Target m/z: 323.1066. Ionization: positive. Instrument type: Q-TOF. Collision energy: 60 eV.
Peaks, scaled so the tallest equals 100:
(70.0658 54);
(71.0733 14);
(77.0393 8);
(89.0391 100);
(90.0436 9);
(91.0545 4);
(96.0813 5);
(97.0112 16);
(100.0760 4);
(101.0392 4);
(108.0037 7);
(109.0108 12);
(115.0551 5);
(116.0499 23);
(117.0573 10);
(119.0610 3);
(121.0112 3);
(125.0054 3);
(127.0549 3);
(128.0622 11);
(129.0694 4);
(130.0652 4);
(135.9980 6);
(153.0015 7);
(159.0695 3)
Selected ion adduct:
[M+H]+
What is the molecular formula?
C15H18N2O4S
What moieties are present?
sulfonamide; benzene ring; morpholine
Any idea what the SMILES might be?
CC1CN(S(=O)(=O)c2ccccc2-c2ccno2)CC(C)O1
